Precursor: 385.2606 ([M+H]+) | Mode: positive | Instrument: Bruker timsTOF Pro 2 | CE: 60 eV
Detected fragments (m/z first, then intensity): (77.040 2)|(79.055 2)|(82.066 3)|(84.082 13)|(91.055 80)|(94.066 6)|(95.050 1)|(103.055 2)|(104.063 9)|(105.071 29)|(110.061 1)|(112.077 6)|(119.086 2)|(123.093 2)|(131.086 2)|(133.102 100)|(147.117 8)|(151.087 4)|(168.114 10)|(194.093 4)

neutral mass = 384.2525
precursor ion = C22H33N4O2+
fragments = 168.114 C8H14N3O+; 133.102 C10H13+; 105.071 C8H9+; 91.055 C7H7+; 84.082 C5H10N+
diagnostic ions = 91.055 = benzyl/tropylium, 84.082 = tetrahydropyridinium (piperidine type)
formula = C22H32N4O2
rdbe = 9
groups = urea; benzene ring; piperidine
name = 4-(3-methyl-1,2,4-oxadiazol-5-yl)-N-[2-methyl-1-(4-propylphenyl)propyl]piperidine-1-carboxamide
smiles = CCCc1ccc(C(NC(=O)N2CCC(c3nc(C)no3)CC2)C(C)C)cc1
